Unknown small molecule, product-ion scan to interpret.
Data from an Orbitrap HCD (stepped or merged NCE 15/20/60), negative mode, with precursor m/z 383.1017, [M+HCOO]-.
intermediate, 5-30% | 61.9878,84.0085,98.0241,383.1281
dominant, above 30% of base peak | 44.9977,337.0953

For [M+HCOO]- the neutral molecule weighs 383.1017 - 44.9982 = 338.1035.
Of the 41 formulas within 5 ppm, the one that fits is C16H19ClN2O4 (+0.5 ppm, RDBE 8).
Major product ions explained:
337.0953 C16H18ClN2O4-, loss of formic acid from the adduct (CH2O2)
98.0241 C4H4NO2-, loss of C13H16ClNO4
84.0085 C3H2NO2-, loss of C14H18ClNO4
Bond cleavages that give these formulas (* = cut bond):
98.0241 *N1C(=O)CCC1=O
What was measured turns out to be O=C(CN1C(=O)CCC1=O)NCC(C)(OC)c1cccc(Cl)c1, i.e. C16H19ClN2O4.
Stereochemistry: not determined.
